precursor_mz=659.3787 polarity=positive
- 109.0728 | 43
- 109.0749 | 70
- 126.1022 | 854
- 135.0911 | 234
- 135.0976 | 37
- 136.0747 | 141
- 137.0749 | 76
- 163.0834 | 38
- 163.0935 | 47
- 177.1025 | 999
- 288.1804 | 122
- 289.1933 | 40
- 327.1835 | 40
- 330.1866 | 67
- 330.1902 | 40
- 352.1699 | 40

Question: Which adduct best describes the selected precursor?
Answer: [2M+H]+
Question: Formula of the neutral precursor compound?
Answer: C17H23N5O2
Question: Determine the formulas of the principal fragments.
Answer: 177.1025 C10H13N2O+; 135.0911 C8H11N2+; 126.1022 C6H12N3+
Question: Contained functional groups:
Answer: amide, aniline nitrogen, benzene ring, pyrazole
Question: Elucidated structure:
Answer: CC(=O)Nc1ccc(C)c(NCC(=O)Nc2c(C)nn(C)c2C)c1
Question: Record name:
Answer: 2-[(5-acetamido-2-methylphenyl)amino]-N-(1,3,5-trimethyl-1H-pyrazol-4-yl)acetamide
Question: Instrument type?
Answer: Bruker timsTOF Pro 2
Question: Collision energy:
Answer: 60 eV
Question: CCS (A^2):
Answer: 248.7
